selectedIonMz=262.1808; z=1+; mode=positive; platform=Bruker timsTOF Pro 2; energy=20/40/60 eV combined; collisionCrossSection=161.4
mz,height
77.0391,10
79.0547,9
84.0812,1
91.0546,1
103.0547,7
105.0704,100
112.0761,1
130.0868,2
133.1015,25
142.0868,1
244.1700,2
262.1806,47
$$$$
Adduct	[M+H]+
Formula	C16H23NO2
Smiles	Cc1ccc(C(C)CN2CCCC(C(=O)O)C2)cc1
